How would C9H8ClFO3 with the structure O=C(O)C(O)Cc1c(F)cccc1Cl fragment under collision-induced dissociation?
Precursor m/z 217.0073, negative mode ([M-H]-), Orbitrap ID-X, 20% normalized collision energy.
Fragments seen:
72.993	14
128.991	7
141.011	34
153.010	81
169.005	100
197.000	53
